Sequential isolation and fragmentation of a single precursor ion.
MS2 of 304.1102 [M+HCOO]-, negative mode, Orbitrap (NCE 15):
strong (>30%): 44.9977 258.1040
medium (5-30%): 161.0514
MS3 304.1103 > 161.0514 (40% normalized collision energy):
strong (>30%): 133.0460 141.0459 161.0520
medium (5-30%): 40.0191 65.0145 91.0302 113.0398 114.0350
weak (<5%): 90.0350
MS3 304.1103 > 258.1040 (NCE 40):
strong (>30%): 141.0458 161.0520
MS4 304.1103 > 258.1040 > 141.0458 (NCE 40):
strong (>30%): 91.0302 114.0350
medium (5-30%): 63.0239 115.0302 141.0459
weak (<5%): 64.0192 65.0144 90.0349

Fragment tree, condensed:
C15H15FN3O3- -(C6H9NO3)-> C9H6FN2-
C15H15FN3O3- -(CH2O2)-> C14H13FN3O- -(C5H8FNO)-> C9H5N2-
Predicted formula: C14H14FN3O
Which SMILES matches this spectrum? O=C(NCC1CC1)c1cc(-c2ccn[nH]2)ccc1F
